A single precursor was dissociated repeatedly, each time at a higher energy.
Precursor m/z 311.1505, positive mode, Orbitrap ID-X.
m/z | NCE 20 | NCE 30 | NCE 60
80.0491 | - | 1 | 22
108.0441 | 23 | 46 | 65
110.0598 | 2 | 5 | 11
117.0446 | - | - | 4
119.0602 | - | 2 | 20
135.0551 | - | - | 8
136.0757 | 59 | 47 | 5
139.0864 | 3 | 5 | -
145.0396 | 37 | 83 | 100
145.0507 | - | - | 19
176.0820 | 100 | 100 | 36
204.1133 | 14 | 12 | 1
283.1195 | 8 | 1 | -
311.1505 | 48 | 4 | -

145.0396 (C8H5N2O+) becomes the base peak at high energy, while 176.0820 (C9H10N3O+) holds that role at low energy.
Anyone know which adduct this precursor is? [M+H]+
So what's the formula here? C17H18N4O2
Output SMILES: O(CC)c1ncccc1CN(C)C(=O)c1ccc2nc[nH]c2c1
Compound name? N-[(2-ETHOXYPYRIDIN-3-YL)METHYL]-N-METHYL-1H-1,3-BENZODIAZOLE-5-CARBOXAMIDE
